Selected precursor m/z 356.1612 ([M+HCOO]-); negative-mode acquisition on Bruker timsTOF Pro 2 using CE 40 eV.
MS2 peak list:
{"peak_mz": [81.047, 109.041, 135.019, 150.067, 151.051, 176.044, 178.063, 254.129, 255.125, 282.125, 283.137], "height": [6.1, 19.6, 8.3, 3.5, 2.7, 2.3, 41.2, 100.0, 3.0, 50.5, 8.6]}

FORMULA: C18H21N3O2
SMILES: CC(=O)Nc1c[nH]c(C)c1C(=O)NC1CC(c2ccccc2)C1
